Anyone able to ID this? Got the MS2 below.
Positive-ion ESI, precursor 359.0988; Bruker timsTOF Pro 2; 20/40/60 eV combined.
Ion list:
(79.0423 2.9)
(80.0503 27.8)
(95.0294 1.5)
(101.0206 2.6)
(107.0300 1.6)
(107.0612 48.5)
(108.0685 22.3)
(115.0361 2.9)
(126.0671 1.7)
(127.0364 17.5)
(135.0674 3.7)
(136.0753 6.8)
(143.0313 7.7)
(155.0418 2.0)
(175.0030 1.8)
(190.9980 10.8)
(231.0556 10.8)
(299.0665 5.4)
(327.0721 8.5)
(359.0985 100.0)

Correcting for [M+H]+, the parent compound comes out at 359.0988 - 1.0073 = 358.0915 Da.
Taking C14H16F2N4O3S from the 123 candidates at 10 ppm (+1.1 ppm error, RDBE 8).
Sub-formulas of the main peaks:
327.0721 C13H13F2N4O2S+, loss of methanol (CH4O)
190.9980 C7H5F2O2S+, loss of C7H12N4O
127.0364 C7H5F2+, loss of C7H12N4O3S
108.0685 C6H8N2+, loss of C8H9F2N2O3S
Fragment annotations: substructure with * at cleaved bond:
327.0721 *C1CN(S(=O)(=O)c2cc(C)c(F)cc2F)CC1c1c[nH]nn1
190.9980 *S(=O)(=O)c1cc(C)c(F)cc1F
127.0364 *c1cc(C)c(F)cc1F
Answer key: 4-[(3S,4S)-1-(2,4-difluoro-5-methylbenzenesulfonyl)-4-methoxypyrrolidin-3-yl]-1H-1,2,3-triazole (C14H16F2N4O3S); SMILES COC1CN(S(=O)(=O)c2cc(C)c(F)cc2F)CC1c1c[nH]nn1
